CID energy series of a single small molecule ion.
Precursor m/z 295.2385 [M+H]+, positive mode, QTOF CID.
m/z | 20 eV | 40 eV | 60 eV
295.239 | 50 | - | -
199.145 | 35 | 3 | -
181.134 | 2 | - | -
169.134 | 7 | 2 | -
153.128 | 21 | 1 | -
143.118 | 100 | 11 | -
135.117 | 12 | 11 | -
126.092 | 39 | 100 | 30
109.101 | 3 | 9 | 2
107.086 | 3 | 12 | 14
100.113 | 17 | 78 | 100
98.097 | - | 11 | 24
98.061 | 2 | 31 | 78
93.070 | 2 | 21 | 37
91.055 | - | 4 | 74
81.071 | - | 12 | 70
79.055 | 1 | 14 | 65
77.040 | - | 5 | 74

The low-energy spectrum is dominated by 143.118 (C7H15N2O+), the high-energy spectrum by 100.113 (C6H14N+).
{"fragments": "199.145 C10H19N2O2+; 153.128 C10H17O+; 143.118 C7H15N2O+; 135.117 C10H15+; 126.092 C7H12NO+; 107.086 C8H11+; 100.113 C6H14N+; 98.097 C6H12N+", "formula": "C17H30N2O2", "smiles": "C=C(C)CN(CC)C(=O)NC1CCOC2(CCCCC2)C1"}
